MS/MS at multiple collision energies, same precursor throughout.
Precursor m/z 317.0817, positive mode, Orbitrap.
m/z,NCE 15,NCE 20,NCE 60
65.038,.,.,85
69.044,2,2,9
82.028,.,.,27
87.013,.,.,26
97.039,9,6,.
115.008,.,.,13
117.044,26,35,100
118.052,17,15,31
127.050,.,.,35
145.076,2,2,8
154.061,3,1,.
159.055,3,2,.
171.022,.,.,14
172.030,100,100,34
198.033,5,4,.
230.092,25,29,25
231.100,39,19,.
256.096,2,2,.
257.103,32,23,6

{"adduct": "[M+H]+", "formula": "C13H12N6O2S", "smiles": "Cn1c(Sc2nnnn2-c2ccccc2)cc(=O)n(C)c1=O"}
